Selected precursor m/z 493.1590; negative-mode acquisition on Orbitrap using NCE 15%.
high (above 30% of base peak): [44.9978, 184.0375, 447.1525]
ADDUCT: [M+HCOO]-
FORMULA: C23H23F3N2O4
FRAGMENTS: 447.1525 C23H22F3N2O4-, 184.0375 C9H5F3N-
SMILES: n1(CCNC(=O)C=Cc2cc(OC)c(OC)c(OC)c2)c(C(F)(F)F)cc2ccccc21
NAME: TG6-10-1
